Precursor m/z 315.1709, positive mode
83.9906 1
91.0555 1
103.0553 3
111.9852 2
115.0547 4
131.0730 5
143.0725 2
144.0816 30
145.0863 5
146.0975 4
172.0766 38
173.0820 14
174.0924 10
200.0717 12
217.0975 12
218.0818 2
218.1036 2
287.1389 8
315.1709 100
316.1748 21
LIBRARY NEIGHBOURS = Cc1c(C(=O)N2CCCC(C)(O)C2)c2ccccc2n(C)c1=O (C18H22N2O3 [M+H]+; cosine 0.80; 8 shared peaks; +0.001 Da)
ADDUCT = [M+H]+
FORMULA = C18H22N2O3
PRECURSOR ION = C18H23N2O3+
FRAGMENTS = 217.0975 C12H13N2O2+, 200.0717 C12H10NO2+, 174.0924 C11H12NO+, 172.0766 C11H10NO+, 144.0816 C10H10N+
SMILES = Cc1c(C(=O)NC(CO)C2CCC2)c2ccccc2n(C)c1=O
INSTRUMENT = Bruker timsTOF Pro 2
COLLISION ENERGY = stepped 20/40/60 eV
CCS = 174.8
